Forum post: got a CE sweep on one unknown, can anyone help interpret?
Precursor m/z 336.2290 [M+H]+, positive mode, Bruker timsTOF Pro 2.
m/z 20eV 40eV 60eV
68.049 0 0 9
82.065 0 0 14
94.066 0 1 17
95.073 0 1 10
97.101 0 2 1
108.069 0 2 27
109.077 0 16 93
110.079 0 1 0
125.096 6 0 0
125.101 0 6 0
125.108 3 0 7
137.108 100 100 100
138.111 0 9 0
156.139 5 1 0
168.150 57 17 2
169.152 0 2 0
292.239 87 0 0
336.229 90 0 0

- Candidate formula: C18H29N3O3
- Suggested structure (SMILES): CCn1nc(C)c(CN(C)C(=O)C2(C(=O)O)C(C)(C)C2(C)C)c1C
